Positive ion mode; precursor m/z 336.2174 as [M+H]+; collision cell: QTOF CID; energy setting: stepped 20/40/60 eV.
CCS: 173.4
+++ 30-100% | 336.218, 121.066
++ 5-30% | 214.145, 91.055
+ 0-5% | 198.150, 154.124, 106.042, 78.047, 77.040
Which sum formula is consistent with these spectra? C19H29NO4
Inferred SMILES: COc1cccc(COCC(O)CN2CCOC3CCCCC32)c1
So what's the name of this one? 1-[(3-methoxyphenyl)methoxy]-3-(octahydro-2H-1,4-benzoxazin-4-yl)propan-2-ol
